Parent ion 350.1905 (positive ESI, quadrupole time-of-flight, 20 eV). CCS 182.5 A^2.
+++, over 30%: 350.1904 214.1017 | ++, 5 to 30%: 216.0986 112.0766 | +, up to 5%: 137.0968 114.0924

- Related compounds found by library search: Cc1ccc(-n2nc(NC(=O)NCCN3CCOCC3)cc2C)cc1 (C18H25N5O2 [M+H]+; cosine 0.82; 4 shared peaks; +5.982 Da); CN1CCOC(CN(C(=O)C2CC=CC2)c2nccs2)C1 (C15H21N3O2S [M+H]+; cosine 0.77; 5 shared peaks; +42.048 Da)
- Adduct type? [M+H]+
- MolecularFormula: C18H27N3O2S
- Structure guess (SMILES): CN1CCOC(CN(C(=O)CC(C2CC2)C2CC2)c2nccs2)C1
- Identified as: 3,3-dicyclopropyl-N-[(4-methylmorpholin-2-yl)methyl]-N-(1,3-thiazol-2-yl)propanamide
